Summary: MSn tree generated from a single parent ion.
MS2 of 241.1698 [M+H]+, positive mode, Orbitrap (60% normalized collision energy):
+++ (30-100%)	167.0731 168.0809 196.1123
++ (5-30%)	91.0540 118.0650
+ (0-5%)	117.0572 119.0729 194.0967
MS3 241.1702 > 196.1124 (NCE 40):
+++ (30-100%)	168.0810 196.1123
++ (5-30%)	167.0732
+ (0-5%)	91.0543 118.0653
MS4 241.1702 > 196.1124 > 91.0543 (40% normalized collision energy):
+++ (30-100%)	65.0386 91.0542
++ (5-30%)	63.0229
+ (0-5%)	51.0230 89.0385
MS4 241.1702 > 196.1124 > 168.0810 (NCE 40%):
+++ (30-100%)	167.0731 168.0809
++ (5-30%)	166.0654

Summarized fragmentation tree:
C16H21N2+ -(C2H7N)-> C14H14N+ -(C7H7N)-> C7H7+
C16H21N2+ -(C2H7N)-> C14H14N+ -(C2H4)-> C12H10N+
FORMULA	C16H20N2
SMILES	CN(C)CCC(c1ccccc1)c1ccccn1
